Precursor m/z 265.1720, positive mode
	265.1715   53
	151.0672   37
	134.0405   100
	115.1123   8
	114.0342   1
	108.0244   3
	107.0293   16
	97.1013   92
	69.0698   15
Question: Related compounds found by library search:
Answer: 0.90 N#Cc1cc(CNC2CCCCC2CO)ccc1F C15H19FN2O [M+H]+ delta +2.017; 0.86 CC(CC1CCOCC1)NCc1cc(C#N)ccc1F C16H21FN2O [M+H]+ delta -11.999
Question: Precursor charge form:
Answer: [M+H]+
Question: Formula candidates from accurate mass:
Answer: C14H26ClFO (-3.4 ppm), C15H21FN2O (+3.5 ppm), C15H24N2S (-4.9 ppm), C12H25FN2OS (-9.2 ppm), C8H18F2N8 (+9.4 ppm); 9 CHNOPSFCl formulas within 10 ppm
Question: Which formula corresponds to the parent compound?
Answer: C15H21FN2O
Question: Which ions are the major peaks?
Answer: 151.0672 C8H8FN2+; 134.0405 C8H5FN+; 115.1123 C7H15O+; 107.0293 C7H4F+; 97.1013 C7H13+; 69.0698 C5H9+
Question: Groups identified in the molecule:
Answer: alcohol; secondary amine; nitrile; benzene ring; aryl fluoride
Question: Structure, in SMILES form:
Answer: CC(C)(C)C(CCO)NCc1ccc(F)c(C#N)c1
Question: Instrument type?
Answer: Bruker timsTOF Pro 2
Question: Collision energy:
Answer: stepped 20/40/60 eV
Question: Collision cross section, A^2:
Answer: 167.0
